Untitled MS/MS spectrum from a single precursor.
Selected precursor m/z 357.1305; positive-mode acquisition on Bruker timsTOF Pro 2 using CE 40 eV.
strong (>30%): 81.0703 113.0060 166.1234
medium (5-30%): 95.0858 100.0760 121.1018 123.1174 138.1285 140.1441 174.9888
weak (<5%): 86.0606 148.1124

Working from [M+H]+: M = 357.1305 - 1.0073 = 356.1232 Da.
Considering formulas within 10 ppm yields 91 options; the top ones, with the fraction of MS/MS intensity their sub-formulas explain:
C14H18F2N6OS +0.4 ppm, 100%
C16H24N2O3S2 +1.1 ppm, 100%
C11H19F3N6O2S -2.8 ppm, 100%
C10H25N6O2PS2 +4.0 ppm, 100%
Tie-break: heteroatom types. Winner C16H24N2O3S2 (+1.1 ppm, RDBE 6); runner-up C14H18F2N6OS needs more element kinds.
Observed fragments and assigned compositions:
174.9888 C6H7O2S2+, loss of C10H18N2O
166.1234 C10H16NO+, loss of C6H9NO2S2
140.1441 C9H18N+, loss of C7H7NO3S2
138.1285 C9H16N+, loss of C7H9NO3S2
123.1174 C9H15+, loss of C7H10N2O3S2
121.1018 C9H13+, loss of C7H12N2O3S2
100.0760 C5H10NO+, loss of C11H15NO2S2
95.0858 C7H11+, loss of C9H14N2O3S2
81.0703 C6H9+, loss of C10H16N2O3S2
Portions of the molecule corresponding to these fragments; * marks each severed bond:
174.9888 *Cc1ccc(S(C)(=O)=O)s1
166.1234 *C(=O)N1CCC(C2CCCC2)C1
140.1441 *N1CCC(C2CCCC2)C1
138.1285 *N1CCC(C2CCCC2)C1
The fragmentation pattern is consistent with c1(CNC(=O)N2CCC(C3CCCC3)C2)ccc(S(C)(=O)=O)s1, formula C16H24N2O3S2.
